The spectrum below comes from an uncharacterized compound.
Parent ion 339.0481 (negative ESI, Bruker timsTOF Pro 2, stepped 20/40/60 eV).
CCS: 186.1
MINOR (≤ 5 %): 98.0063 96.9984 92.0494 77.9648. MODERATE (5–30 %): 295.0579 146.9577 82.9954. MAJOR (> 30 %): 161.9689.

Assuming [M-H]-, subtracting the adduct gives 339.0481 + 1.0073 = 340.0554 Da for the neutral.
119 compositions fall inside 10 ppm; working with C14H16N2O4S2 (+0.7 ppm; RDBE 8).
Top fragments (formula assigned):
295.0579 C13H15N2O2S2-, loss of carbon dioxide (CO2)
161.9689 C4H4NO2S2-, loss of C10H11NO2
146.9577 C4H3O2S2-, loss of C10H12N2O2
82.9954 C4H3S-, loss of C10H12N2O4S
77.9648 NO2S-, loss of C14H15NO2S
Fragments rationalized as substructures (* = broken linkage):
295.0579 *c1cc(S(=O)(=O)NC(C)(C)c2ccc(C)nc2)cs1
161.9689 *NS(=O)(=O)c1csc(*)c1
146.9577 *c1cc(S(*)(=O)=O)cs1
82.9954 *c1csc(*)c1
Final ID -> Cc1ccc(C(C)(C)NS(=O)(=O)c2csc(C(=O)O)c2)cn1 | C14H16N2O4S2
